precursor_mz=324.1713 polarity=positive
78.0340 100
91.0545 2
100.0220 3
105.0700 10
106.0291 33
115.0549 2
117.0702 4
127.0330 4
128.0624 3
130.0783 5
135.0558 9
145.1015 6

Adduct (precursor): [M+H]+
Formula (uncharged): C19H21N3O2
What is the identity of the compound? N-{2-[3-(2-methylphenyl)pyrrolidin-1-yl]-2-oxoethyl}pyridine-2-carboxamide
Candidate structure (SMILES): Cc1ccccc1C1CCN(C(=O)CNC(=O)c2ccccn2)C1
Instrument: Bruker timsTOF Pro 2
CE: 60 eV
Collision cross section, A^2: 181.1
